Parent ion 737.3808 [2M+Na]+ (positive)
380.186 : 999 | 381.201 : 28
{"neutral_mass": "357.1965", "formula": "C19H24FN5O", "instrument": "Bruker timsTOF Pro 2", "collision_energy": "stepped 20/40/60 eV", "ccs": "283.6"}
